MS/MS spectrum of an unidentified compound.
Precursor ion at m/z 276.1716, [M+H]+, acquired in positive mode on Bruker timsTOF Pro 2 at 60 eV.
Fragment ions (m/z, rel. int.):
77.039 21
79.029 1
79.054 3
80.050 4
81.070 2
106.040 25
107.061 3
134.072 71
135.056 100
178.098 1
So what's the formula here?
C15H21N3O2
Molecular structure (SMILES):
O=C(c1n[nH]c2c1CCC2)N1CCOCC12CCCC2
